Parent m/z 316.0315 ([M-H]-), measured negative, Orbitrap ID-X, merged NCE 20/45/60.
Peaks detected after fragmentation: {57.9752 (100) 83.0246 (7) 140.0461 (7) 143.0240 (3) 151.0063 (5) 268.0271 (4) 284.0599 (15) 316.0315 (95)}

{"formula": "C15H12ClN3OS", "smiles": "COc1ccccc1-c1n[nH]c(=S)n1-c1ccc(Cl)cc1"}
